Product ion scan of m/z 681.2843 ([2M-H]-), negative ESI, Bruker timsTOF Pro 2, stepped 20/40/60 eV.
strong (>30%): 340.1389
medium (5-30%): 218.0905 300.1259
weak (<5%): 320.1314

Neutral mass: 341.1463. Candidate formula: C15H18F3N5O. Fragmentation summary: 340.1389 C15H17F3N5O-.
